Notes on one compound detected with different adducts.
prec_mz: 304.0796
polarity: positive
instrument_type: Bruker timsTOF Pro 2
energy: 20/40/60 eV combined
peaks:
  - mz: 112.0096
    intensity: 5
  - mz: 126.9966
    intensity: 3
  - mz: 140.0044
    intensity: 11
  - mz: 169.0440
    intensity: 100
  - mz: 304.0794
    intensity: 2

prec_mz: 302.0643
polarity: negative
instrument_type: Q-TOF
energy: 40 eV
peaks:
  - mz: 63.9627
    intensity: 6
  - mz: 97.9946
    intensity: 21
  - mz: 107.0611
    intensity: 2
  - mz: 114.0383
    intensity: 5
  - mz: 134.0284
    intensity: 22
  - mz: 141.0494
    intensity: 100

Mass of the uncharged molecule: 303.0723 from 304.0796 as [M+H]+, 303.0716 from 302.0643 as [M-H]-.
- Molecular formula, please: C11H17N3O3S2
- Which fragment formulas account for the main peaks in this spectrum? from the [M-H]- precursor, 141.0494 C6H9N2S-, 134.0284 C4H8NO2S-, 114.0383 C5H8NS-, 97.9946 C3H2N2S-, 63.9627 O2S-
- Candidate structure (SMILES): CCCc1cnc(NC(=O)N2CCS(=O)(=O)CC2)s1
